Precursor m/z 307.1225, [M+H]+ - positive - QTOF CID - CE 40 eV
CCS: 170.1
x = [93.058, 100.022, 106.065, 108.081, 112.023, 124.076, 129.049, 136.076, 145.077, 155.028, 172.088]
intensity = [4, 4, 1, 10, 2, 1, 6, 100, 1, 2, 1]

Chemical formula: C14H18N4O2S. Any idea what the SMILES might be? c1c(C)[nH]c(=O)c(CNC(=O)NCc2cnc(C)s2)c1C.
